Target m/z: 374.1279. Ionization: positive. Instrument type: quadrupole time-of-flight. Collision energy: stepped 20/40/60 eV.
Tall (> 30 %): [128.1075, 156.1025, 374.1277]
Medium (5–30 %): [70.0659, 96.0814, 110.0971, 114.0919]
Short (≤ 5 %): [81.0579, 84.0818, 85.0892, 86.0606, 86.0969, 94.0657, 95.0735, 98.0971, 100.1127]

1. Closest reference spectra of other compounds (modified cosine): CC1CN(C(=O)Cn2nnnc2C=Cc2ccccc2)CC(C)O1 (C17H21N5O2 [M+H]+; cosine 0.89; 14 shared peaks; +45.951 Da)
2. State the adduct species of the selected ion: [M+H]+
3. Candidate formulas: C19H20ClN3O3 (+3.5 ppm), C13H27NO7S2 (-6.1 ppm), C14H18ClF2N7O (-6.2 ppm); 104 CHNOPSFCl formulas within 10 ppm
4. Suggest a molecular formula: C19H20ClN3O3
5. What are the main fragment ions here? 156.1025 C8H14NO2+; 128.1075 C7H14NO+; 114.0919 C6H12NO+; 110.0971 C7H12N+; 96.0814 C6H10N+; 84.0818 C5H10N+; 70.0659 C4H8N+
6. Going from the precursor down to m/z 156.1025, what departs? C11H7ClN2O
7. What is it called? 8-chloro-1-[2-(2,6-dimethylmorpholin-4-yl)-2-oxoethyl]-6-methyl-4-oxo-1,4-dihydroquinoline-3-carbonitrile
8. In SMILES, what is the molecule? Cc1cc(Cl)c2c(c1)c(=O)c(C#N)cn2CC(=O)N1CC(C)OC(C)C1
